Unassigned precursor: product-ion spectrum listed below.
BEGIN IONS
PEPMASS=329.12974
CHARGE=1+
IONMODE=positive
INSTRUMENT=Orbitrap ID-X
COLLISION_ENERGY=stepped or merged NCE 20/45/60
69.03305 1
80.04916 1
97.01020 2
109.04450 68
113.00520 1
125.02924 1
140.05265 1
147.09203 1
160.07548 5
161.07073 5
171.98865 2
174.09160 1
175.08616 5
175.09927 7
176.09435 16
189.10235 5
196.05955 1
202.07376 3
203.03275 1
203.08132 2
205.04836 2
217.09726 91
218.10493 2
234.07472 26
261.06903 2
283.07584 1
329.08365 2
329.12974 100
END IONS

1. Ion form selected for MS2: [M+H]+
2. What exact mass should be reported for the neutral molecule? 328.1223
3. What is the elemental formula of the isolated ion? C18H18FN2O3+
4. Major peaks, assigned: 217.09726 C12H13N2O2+; 176.09435 C10H12N2O+; 175.09927 C11H13NO+; 161.07073 C9H9N2O+; 109.04450 C7H6F+
5. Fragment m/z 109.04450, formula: C7H6F+
6. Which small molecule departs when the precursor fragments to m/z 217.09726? C6H5FO
7. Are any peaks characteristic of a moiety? 109.04450 = fluorobenzyl
8. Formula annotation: C18H17FN2O3
9. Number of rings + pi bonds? 11
10. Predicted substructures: amide, lactam, benzene ring, aryl fluoride
11. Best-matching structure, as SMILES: CN1C(=O)CCc2cc(NC(=O)COc3ccc(F)cc3)ccc21
